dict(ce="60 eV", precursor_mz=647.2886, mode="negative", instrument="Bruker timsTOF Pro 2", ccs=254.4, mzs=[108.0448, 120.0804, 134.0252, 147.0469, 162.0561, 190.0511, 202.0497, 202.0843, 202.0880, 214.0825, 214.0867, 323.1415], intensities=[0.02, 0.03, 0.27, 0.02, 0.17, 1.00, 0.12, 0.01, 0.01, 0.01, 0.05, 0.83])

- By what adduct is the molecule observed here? [2M-H]-
- Determine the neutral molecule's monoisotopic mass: 324.1474
- Give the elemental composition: C19H20N2O3
- What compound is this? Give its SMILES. N(C(=O)C1CC(=O)N(c2ccc(CC)cc2)C1)c1ccc(O)cc1
- Exam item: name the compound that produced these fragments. 1-(4-ethylphenyl)-N-(4-hydroxyphenyl)-5-oxopyrrolidine-3-carboxamide
